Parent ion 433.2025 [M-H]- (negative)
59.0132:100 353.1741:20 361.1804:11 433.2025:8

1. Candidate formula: C24H31FO6
2. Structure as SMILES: O=C(COC(C)=O)C1(O)C(C)CC2C3CCC4=CC(=O)C=CC4(C)C3(F)C(O)CC21C
3. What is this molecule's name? Dexamethasone acetate
4. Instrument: Orbitrap ID-X
5. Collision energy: NCE 15
